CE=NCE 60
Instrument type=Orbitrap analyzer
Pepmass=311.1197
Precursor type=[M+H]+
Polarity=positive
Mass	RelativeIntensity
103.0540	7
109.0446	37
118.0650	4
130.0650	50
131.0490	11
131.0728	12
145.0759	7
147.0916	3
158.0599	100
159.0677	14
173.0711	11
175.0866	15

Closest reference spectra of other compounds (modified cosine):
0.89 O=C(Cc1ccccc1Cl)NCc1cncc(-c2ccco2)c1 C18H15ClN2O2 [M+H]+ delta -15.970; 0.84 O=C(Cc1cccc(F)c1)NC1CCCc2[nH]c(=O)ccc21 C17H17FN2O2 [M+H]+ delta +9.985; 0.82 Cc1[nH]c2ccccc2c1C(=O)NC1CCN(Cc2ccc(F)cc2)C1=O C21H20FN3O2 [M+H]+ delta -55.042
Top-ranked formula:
C18H15FN2O2
Peak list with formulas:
175.0866 C10H11N2O+; 159.0677 C10H9NO+; 158.0599 C10H8NO+; 130.0650 C9H8N+; 109.0446 C7H6F+
Precursor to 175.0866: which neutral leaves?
C8H5FO
Sum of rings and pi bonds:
12
What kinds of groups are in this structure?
amide; benzene ring; pyridine; furan; aryl fluoride
Assigned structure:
O=C(Cc1ccc(F)cc1)NCc1ccc(-c2ccoc2)nc1
